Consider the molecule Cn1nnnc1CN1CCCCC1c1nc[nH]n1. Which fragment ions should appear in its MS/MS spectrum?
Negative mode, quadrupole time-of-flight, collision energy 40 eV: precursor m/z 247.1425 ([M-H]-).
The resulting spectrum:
(188.0927, 2)  (163.0988, 62)  (136.0870, 2)  (134.0715, 9)  (121.0660, 3)  (120.0564, 39)  (119.0368, 7)  (107.0489, 100)  (94.0411, 95)  (81.0336, 42)
Ion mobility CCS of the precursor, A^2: 154.2
